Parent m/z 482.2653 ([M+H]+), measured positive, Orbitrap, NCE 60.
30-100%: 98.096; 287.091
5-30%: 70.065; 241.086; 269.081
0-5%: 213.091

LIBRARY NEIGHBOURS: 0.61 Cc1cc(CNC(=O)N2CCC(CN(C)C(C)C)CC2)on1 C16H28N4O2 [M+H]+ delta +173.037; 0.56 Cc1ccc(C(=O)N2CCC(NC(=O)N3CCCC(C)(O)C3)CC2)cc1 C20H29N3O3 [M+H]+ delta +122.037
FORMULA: C27H35N3O5
PRECURSOR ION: C27H36N3O5+
RDBE: 12
GROUPS: amide; methoxy; tertiary amine; benzene ring; piperidine
SMILES: CCC(=O)N1CCOc2c(cc(-c3cc(OC)cc(OC)c3)cc2C(=O)NC2CCCN(C)C2)C1
